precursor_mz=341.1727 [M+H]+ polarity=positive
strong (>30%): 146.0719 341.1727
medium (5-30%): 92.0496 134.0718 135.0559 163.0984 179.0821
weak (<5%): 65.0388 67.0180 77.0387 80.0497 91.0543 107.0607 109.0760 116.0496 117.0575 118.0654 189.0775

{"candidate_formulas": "C15H33O2PS2 (-1.6 ppm), C17H20N6O2 (+1.9 ppm), C12H21ClN10 (+4.4 ppm), C13H26ClFN4O3 (-6.8 ppm), C18H29O2PS (+8.3 ppm); 50 CHNOPSFCl formulas within 10 ppm", "formula": "C17H20N6O2", "fragments": "179.0821 C9H11N2O2+, 146.0719 C8H8N3+, 135.0559 C7H7N2O+, 134.0718 C7H8N3+, 92.0496 C6H6N+", "groups": "amide; pyridine; pyrazole", "smiles": "Cc1ccc2nnc(CNC(=O)c3n[nH]c4c3CC(C)OC4C)n2c1", "instrument": "Bruker timsTOF Pro 2", "collision_energy": "20/40/60 eV combined", "ccs": "186.8"}
